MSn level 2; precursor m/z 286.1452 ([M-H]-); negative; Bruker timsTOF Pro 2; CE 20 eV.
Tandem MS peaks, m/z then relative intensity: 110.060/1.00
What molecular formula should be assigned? C17H21NO3. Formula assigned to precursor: C17H20NO3-. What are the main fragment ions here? 110.060 C6H8NO-. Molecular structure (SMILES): CCC(CNC(=O)C1CC=CC1)(C(=O)O)c1ccccc1. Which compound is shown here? 2-{[(cyclopent-3-en-1-yl)formamido]methyl}-2-phenylbutanoic acid.
